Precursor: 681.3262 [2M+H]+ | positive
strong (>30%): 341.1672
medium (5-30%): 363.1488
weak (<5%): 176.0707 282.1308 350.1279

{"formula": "C20H21FN2O2", "fragments": "176.0707 C10H10NO2+", "rdbe": "11", "smiles": "CC(=O)NCc1ccc(C(=O)N2CCCC2c2cccc(F)c2)cc1", "instrument": "Bruker timsTOF Pro 2", "collision_energy": "40 eV", "ccs": "247.1"}
